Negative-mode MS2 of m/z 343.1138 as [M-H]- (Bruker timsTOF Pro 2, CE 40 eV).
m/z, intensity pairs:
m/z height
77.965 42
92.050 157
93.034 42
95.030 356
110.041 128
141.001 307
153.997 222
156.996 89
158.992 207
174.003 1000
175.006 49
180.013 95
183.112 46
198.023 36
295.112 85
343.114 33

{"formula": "C15H21FN2O4S", "groups": "amide, alcohol, sulfonamide, benzene ring, aryl fluoride", "smiles": "CC(NS(=O)(=O)c1ccccc1F)C(=O)NCCC1(CO)CC1"}
